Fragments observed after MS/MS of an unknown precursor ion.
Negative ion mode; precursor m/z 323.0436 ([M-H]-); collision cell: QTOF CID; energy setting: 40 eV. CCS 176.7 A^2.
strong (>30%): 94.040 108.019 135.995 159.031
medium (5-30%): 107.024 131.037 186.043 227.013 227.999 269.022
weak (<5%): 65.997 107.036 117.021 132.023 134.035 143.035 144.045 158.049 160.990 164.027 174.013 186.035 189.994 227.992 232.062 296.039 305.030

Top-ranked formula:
C15H9ClN6O
Elucidated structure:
c1nn(-c2ncccn2)cc1NC(=O)c1ccc(C#N)c(Cl)c1
